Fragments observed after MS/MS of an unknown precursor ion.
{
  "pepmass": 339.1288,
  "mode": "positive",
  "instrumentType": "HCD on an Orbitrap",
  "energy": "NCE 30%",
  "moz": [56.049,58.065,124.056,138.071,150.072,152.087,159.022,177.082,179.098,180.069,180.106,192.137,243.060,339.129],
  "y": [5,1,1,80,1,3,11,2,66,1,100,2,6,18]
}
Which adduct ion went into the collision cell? [M+H]+. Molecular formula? C15H19FN4O2S. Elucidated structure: c1ccc(F)c(N2CCN(S(=O)(=O)c3cn(C)nc3C)CC2)c1.
